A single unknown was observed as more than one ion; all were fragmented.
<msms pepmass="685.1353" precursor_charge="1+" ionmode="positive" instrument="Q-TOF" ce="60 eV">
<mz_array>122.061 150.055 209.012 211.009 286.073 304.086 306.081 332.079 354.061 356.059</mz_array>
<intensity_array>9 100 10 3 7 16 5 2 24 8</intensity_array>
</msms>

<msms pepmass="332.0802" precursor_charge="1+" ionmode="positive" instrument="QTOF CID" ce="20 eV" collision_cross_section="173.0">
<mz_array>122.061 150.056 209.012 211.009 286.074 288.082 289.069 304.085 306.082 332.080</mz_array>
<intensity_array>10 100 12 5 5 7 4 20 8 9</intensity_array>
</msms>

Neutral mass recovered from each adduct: 331.0730 from 685.1353 as [2M+Na]+; 331.0729 from 332.0802 as [M+H]+.
Formula	C16H14ClN3O3
Fragments	from the [2M+Na]+ precursor, 209.012 C9H6ClN2O2+, 122.061 C7H8NO+
Smiles	o1nc(-c2cccc(Cl)c2OC)nc1-c1noc2c1CCCC2
